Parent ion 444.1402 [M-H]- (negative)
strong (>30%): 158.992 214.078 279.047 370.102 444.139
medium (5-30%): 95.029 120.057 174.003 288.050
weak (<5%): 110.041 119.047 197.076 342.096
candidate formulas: C23H28NO4PS (-0.4 ppm), C22H24FN3O4S (+0.7 ppm), C17H34Cl2N3O2PS (-2.6 ppm), C20H27ClF2N3O2P (-5.1 ppm); 222 CHNOPSFCl formulas within 10 ppm
formula: C22H24FN3O4S
fragments: 174.003 C6H5FNO2S-, 158.992 C6H4FO2S-
smiles: c1ccccc1Cn1nc(C)c(C(NS(=O)(=O)c2ccc(F)cc2)C(=O)OCC)c1C
instrument: Bruker timsTOF Pro 2
collision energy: stepped 20/40/60 eV
ccs: 216.1
